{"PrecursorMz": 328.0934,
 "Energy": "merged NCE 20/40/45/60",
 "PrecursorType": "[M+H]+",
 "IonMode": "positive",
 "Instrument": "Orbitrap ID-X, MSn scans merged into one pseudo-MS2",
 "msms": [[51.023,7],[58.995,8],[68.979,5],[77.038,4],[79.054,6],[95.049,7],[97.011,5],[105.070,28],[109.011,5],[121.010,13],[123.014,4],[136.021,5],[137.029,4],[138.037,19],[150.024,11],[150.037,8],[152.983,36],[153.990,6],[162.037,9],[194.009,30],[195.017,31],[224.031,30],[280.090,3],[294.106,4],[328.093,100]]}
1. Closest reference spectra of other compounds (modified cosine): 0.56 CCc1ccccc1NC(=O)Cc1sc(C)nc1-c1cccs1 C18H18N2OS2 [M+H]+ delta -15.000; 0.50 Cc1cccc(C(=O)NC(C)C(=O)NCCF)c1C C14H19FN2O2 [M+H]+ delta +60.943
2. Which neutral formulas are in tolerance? C17H17N3S2 (-0.8 ppm), C11H16F3N3O3S (-1.0 ppm), C14H18FN3OS2 (-4.3 ppm); 33 CHNOPSFCl formulas within 5 ppm
3. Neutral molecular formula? C17H17N3S2
4. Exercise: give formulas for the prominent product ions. 224.031 C9H10N3S2+; 121.010 C7H5S+; 105.070 C8H9+; 97.011 C5H5S+; 79.054 C6H7+; 77.038 C6H5+
5. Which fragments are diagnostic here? 77.038 = phenyl
6. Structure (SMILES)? Cc1nc(C)c(-c2ccc(SCc3ccccc3C)nn2)s1
